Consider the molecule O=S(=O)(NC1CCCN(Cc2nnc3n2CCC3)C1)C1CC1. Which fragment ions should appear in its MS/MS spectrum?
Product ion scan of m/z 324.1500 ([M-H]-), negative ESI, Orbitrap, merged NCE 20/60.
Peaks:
strong: 324.150 [C14H22N5O2S-]
medium: 63.962 [O2S-],64.970 [HO2S-],105.001,120.012
weak: 41.014,79.980 [H2NO2S-],108.056 [C5H6N3-],152.028,284.118 [C11H18N5O2S-]
